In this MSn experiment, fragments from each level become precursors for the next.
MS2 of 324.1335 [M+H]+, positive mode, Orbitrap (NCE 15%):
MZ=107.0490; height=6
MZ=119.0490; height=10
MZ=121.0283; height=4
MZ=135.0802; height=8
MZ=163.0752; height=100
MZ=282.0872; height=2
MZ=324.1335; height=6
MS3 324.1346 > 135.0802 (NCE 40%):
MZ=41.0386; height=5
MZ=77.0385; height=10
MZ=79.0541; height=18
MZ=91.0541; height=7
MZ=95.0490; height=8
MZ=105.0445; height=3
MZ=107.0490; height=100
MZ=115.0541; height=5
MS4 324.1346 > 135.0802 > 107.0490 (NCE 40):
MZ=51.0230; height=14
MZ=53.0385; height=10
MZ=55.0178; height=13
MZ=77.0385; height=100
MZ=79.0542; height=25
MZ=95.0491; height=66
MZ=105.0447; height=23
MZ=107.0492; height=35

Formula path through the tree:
C18H18N3O3+ -(C9H7N3O2)-> C9H11O+ -(C2H4)-> C7H7O+
Proposed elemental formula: C18H17N3O3. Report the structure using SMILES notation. CCCOc1ccccc1C(=O)Nc1nonc1-c1ccccc1.
